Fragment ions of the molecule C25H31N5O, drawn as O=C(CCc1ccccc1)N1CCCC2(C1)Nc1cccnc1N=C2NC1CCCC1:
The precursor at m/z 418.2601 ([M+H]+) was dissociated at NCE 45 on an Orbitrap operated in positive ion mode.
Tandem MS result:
> 30 %: m/z 174.103 [C10H12N3+] 191.129 [C10H15N4+] 201.113 [C11H13N4+] 305.176 [C19H21N4+] 323.187 [C19H23N4O+] 418.259 [C25H32N5O+]
5–30 %: m/z 146.071 [C8H8N3+] 333.171 [C20H21N4O+]
